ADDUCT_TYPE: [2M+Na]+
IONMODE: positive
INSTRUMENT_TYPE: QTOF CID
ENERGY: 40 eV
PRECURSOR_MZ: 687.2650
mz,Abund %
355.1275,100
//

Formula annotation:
C17H20N2O5
